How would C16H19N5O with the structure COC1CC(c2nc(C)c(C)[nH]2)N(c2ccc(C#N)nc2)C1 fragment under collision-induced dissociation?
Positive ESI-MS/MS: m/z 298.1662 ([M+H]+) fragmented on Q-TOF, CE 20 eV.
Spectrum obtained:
LOW ABUNDANCE: [151.087 [C8H11N2O+]]
LESS ABUNDANT: [144.056 [C8H6N3+], 166.110, 170.072 [C10H8N3+], 176.082 [C9H10N3O+], 266.140 [C15H16N5+], 283.143 [C15H17N5O+]]
ABUNDANT: [97.076 [C5H9N2+], 123.092 [C7H11N2+], 135.092 [C8H11N2+], 202.098 [C11H12N3O+], 298.166 [C16H20N5O+]]
Collision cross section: 180.1
